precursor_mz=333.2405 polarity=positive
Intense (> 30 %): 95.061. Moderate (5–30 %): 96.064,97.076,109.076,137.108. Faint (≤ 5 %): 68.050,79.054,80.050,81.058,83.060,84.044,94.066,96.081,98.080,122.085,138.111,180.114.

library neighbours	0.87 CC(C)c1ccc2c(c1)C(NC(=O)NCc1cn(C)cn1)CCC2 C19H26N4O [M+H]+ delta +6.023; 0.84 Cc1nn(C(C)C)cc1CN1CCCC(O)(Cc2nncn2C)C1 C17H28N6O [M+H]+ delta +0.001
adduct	[M+H]+
neutral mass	332.2325
formula	C17H28N6O
fragments	137.108 C8H13N2+; 109.076 C6H9N2+; 97.076 C5H9N2+; 95.061 C5H7N2+; 81.058 C5H7N+
rdbe	7
smiles	CCCN(Cc1cnn(C)c1)C(=O)NC(C)Cn1nc(C)cc1C
instrument	Bruker timsTOF Pro 2
collision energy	60 eV
ccs	182.5
